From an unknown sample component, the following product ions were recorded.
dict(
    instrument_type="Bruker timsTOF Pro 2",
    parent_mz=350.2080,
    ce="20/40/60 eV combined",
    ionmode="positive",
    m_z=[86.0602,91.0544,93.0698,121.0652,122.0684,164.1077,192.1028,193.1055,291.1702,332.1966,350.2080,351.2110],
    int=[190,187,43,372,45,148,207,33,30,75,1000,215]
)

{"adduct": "[M+H]+", "neutral_mass": "349.2002", "precursor_ion": "C18H28N3O4+", "fragments": "192.1028 C11H14NO2+, 121.0652 C8H9O+, 86.0602 C4H8NO+", "diagnostic_ions": "91.0544 = benzyl/tropylium", "formula": "C18H27N3O4", "rdbe": "7", "groups": "amide, alcohol, tertiary amine, benzene ring, piperidine", "smiles": "CN(C)C(=O)COc1ccccc1CN1CCCC(O)(CC(N)=O)C1", "name": "2-(2-{[3-(carbamoylmethyl)-3-hydroxypiperidin-1-yl]methyl}phenoxy)-N,N-dimethylacetamide"}
